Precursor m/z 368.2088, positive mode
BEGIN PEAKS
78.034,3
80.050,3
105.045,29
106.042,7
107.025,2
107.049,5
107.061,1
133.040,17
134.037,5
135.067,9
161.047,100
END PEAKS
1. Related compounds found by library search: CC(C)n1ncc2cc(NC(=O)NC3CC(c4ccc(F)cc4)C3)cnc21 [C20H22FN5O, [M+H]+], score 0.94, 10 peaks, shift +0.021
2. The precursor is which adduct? [M+H]+
3. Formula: C20H25N5O2
4. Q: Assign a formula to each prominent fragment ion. 161.047 C7H5N4O+; 135.067 C6H7N4+; 107.049 C7H7O+; 78.034 C5H4N+
5. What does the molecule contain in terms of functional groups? phenol; urea; benzene ring; pyridine; pyrazole
6. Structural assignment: CC(CCc1ccc(O)cc1)NC(=O)Nc1cnc2c(cnn2C(C)C)c1
7. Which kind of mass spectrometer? Bruker timsTOF Pro 2
8. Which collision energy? 60 eV
9. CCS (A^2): 190.2
